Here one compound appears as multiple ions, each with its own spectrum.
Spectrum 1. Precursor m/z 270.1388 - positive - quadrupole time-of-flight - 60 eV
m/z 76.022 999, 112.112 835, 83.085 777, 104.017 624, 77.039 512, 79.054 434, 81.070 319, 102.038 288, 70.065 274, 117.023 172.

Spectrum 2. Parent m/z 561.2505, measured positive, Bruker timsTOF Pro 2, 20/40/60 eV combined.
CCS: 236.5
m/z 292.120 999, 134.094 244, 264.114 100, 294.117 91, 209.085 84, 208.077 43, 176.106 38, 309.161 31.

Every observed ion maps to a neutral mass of 269.1315 from 270.1388 as [M+H]+, 269.1306 from 561.2505 as [2M+Na]+.
Elemental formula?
C11H19N5OS
MS2 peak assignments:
from the [M+H]+ precursor, 112.112 C7H14N+, 104.017 C3H6NOS+, 83.085 C6H11+, 77.039 C6H5+, 76.022 C2H6NS+
Any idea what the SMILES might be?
CN(C(=O)CSc1nnnn1C)C1CCCCC1
